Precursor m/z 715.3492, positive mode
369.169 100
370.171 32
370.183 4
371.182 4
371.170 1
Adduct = [2M+Na]+
Formula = C21H22N4O
Precursor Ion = C42H44N8NaO2+
Instrument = Bruker timsTOF Pro 2
Collision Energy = 60 eV
Ccs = 262.9
